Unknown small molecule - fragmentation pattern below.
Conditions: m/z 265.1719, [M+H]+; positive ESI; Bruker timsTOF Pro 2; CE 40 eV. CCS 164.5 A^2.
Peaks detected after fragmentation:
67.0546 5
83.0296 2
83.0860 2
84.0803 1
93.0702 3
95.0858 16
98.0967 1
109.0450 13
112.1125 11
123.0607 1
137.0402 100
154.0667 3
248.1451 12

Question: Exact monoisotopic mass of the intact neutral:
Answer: 264.1638
Question: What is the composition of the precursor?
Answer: C15H22FN2O+
Question: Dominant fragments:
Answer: 248.1451 C15H19FNO+; 137.0402 C8H6FO+; 112.1125 C7H14N+; 109.0450 C7H6F+; 95.0858 C7H11+; 67.0546 C5H7+
Question: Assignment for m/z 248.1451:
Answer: C15H19FNO+
Question: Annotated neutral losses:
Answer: H3N (ammonia) to 248.1451
Question: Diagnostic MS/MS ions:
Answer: 109.0450 = fluorobenzyl
Question: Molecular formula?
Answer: C15H21FN2O
Question: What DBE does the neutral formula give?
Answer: 6
Question: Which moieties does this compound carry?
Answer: amide; primary amine; benzene ring; piperidine; aryl fluoride
Question: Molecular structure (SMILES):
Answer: c1cc(C)cc(C(=O)N2CCCC(C)C2CN)c1F
